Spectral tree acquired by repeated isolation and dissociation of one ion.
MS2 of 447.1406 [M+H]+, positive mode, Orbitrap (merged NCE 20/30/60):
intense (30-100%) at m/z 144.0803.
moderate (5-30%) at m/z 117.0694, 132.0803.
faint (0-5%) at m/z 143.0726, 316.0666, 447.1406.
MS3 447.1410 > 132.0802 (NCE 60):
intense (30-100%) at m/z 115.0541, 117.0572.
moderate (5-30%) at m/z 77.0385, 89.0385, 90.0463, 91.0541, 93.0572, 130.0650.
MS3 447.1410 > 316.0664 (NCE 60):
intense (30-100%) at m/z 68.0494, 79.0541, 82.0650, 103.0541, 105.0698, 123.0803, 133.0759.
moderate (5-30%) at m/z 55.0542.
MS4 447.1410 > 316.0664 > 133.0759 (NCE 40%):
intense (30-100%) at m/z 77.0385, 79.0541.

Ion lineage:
C22H27N2O4S2+ -(C13H17NO4S2)-> C9H10N+
C22H27N2O4S2+ -(C9H9N)-> C13H18NO4S2+
Deduce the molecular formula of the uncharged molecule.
C22H26N2O4S2
Structure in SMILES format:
CCc1ccc(S(=O)(=O)C2CS(=O)(=O)CC2NCCc2c[nH]c3ccccc23)cc1
